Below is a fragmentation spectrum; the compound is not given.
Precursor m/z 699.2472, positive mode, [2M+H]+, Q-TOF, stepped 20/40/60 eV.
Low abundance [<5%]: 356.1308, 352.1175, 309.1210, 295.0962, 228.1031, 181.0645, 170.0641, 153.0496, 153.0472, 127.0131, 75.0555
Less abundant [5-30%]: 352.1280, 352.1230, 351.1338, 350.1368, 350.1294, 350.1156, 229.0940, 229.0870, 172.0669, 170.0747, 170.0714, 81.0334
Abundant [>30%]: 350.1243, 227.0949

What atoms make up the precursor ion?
C34H41Cl2N6O6+
The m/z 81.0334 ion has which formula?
C5H5O+
Formula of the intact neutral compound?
C17H20ClN3O3
Anyone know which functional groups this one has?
amide, urea, benzene ring, furan, aryl chloride
Predicted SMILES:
CC(Cc1cccc(Cl)c1)NC(=O)CNC(=O)NCc1ccco1
